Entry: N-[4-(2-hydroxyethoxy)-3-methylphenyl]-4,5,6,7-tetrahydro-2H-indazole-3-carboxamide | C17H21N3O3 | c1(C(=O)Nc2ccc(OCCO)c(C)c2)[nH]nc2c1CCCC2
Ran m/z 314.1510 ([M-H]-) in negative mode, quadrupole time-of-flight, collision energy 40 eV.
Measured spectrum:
abundant (>30%): 121.053; 269.116
less abundant (5-30%): 91.031; 132.047; 148.041; 148.063; 197.073; 226.109
CCS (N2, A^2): 197.7
